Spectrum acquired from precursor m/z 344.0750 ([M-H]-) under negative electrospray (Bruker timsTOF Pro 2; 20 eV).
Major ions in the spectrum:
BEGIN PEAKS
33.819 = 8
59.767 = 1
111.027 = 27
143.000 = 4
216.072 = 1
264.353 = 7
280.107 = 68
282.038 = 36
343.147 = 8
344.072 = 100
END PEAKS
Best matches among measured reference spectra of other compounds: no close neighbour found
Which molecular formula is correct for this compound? C15H14F3NO5
Which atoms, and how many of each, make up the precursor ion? C15H13F3NO5-
Which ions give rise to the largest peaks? 282.038 C13H7F3NO3-
Proposed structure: C(F)(F)(F)C1Oc2ccccc2C=C1C(=O)NC(CO)C(=O)OC
